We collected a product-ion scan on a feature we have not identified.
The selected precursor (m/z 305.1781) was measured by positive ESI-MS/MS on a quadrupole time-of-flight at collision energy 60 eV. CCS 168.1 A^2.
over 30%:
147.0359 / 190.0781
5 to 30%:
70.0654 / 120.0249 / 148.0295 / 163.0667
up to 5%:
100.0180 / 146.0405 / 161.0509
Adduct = [M+H]+
Formula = C16H21FN4O
Smiles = c1(F)ccc2ncnc(NCCN3CCOCC3(C)C)c2c1
